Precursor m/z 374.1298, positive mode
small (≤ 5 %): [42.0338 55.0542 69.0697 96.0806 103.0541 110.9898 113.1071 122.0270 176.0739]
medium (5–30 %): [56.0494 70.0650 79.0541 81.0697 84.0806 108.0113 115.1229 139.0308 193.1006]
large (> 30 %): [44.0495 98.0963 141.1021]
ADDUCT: [M+H]+
NEUTRAL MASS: 373.1227
FORMULA: C16H24ClN3O3S
PRECURSOR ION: C16H25ClN3O3S+
FRAGMENTS: 193.1006 C7H17N2O2S+; 141.1021 C7H13N2O+; 139.0308 C8H8Cl+; 98.0963 C6H12N+; 84.0806 C5H10N+; 81.0697 C6H9+; 56.0494 C3H6N+; 44.0495 C2H6N+
DIAGNOSTIC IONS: 84.0806 = tetrahydropyridinium (piperidine type)
SMILES: CS(=O)(=O)NCC1CCCCN1C(=O)NCCc1ccc(Cl)cc1
INSTRUMENT: Orbitrap ID-X
COLLISION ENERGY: 60% (normalized)
